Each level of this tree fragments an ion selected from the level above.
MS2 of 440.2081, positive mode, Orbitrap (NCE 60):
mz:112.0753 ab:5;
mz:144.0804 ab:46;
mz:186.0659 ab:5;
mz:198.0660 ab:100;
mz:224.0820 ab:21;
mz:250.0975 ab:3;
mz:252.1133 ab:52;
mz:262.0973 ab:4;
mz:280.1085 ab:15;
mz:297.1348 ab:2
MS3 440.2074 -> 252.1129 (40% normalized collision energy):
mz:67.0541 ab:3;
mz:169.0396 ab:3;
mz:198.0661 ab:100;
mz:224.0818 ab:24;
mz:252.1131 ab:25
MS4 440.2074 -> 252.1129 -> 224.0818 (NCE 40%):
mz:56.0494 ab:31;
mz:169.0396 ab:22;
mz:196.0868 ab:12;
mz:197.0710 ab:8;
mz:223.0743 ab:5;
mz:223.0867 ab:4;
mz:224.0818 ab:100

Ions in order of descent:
C26H26N5O2+ -(C11H12N2O)-> C15H14N3O+ -(C2H4)-> C13H10N3O+
Question: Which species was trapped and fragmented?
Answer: [M+H]+
Question: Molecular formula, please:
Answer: C26H25N5O2
Question: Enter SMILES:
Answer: O=C(NCCc1c[nH]c2ccccc12)C1CCN(c2ncnc3c2oc2ccccc23)CC1
